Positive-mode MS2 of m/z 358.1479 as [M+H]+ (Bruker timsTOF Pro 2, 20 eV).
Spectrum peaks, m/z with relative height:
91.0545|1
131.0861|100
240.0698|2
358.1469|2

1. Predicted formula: C20H23NO3S
2. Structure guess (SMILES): CCS(=O)(=O)c1cccc(CC(=O)NCc2ccc(C3CC3)cc2)c1
